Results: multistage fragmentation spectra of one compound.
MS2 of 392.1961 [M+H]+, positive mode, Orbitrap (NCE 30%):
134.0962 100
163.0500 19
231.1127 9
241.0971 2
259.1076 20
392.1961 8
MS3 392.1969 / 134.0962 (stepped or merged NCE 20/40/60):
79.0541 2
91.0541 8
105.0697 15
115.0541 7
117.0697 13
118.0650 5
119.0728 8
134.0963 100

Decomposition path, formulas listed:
C23H26N3O3+, minus C14H14N2O3 gives C9H12N+
FORMULA: C23H25N3O3
SMILES: O=C(CCCCCn1c(=O)[nH]c2ccccc2c1=O)N1CCc2ccccc2C1
